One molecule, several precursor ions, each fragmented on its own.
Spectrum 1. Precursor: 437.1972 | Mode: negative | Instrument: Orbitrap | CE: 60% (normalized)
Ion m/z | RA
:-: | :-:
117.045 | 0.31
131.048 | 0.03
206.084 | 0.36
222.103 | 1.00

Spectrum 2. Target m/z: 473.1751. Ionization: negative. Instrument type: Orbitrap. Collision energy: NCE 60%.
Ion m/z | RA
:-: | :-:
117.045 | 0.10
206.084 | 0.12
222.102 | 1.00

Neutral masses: 438.2045 from 437.1972 as [M-H]-; 438.2057 from 473.1751 as [M+Cl]-.
1. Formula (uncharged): C27H26N4O2
2. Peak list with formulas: from the [M+Cl]- precursor, 117.045 C7H5N2-
3. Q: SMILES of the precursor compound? COCCn1cc(CC(=O)NC(c2ccccc2)c2nc3ccccc3[nH]2)c2ccccc21
